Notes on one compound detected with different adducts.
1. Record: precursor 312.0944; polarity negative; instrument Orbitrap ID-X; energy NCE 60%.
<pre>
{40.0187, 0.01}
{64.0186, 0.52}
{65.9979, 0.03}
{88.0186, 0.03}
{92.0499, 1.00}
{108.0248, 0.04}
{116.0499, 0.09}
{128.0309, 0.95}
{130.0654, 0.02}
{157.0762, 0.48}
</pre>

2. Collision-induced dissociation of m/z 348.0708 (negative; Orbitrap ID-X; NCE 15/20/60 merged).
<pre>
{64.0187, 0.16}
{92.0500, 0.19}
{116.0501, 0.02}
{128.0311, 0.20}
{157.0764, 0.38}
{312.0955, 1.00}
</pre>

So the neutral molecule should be 313.1017 from 312.0944 as [M-H]-; 313.1014 from 348.0708 as [M+Cl]-.
Q: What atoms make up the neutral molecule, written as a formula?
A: C17H13F2N3O
Q: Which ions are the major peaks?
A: from the [M+Cl]- precursor, 157.0764 C10H9N2-; 128.0311 C6H4F2N-; 92.0500 C6H6N-; 64.0187 C4H2N-
Q: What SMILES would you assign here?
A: Cc1c(C(=O)Nc2cc(F)cc(F)c2)cnn1-c1ccccc1
